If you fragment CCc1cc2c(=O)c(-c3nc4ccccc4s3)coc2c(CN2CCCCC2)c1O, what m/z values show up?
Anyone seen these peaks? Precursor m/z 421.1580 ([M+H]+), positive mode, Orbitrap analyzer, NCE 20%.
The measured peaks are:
58.065 Th / 7 <C3H8N+>
86.096 Th / 100 <C5H12N+>
336.068 Th / 40 <C19H14NO3S+>
421.158 Th / 57 <C24H25N2O3S+>
